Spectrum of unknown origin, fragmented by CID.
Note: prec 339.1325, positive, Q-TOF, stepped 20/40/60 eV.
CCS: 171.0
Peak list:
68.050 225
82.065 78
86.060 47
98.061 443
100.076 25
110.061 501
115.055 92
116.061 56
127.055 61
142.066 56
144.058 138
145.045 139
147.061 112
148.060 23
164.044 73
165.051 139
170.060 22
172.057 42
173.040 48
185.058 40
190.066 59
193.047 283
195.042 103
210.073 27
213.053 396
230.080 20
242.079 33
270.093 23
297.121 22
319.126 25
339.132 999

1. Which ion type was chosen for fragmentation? [M+H]+
2. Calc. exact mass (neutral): 338.1242
3. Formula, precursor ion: C17H18F3N2O2+
4. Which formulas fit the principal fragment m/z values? 213.053 C11H8F3O+; 98.061 C5H8NO+; 68.050 C4H6N+
5. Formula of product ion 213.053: C11H8F3O+
6. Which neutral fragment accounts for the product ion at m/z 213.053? C6H10N2O
7. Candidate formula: C17H17F3N2O2
8. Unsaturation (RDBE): 9
9. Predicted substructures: amide, benzene ring, trifluoromethyl
10. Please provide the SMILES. Cc1noc(C)c1CNC(=O)C1CC1c1ccccc1C(F)(F)F
